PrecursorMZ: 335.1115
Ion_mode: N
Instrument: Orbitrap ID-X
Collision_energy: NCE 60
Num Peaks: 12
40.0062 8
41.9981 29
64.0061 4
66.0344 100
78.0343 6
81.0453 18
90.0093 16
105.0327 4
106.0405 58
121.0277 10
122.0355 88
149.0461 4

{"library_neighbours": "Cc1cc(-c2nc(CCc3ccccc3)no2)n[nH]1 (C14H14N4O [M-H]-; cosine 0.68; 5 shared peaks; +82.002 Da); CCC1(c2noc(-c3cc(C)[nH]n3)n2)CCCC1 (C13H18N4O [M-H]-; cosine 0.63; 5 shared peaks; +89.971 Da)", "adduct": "[M-H]-", "neutral_mass": "336.1198", "candidate_formulas": "C12H24Cl2F2N2O2 (+1.4 ppm), C16H15F3N4O (-3.0 ppm), C10H23ClF2N4O2S (-3.1 ppm), C18H18F2O4 (+4.3 ppm); 34 CHNOPSFCl formulas within 5 ppm", "formula": "C16H15F3N4O", "precursor_ion": "C16H14F3N4O-", "fragments": "149.0461 C6H5N4O-, 81.0453 C4H5N2-, 66.0344 C4H4N-, 64.0061 C3N2-, 40.0062 CN2-", "smiles": "Cc1cc(-c2nc(C(C)(C)c3cccc(C(F)(F)F)c3)no2)n[nH]1"}
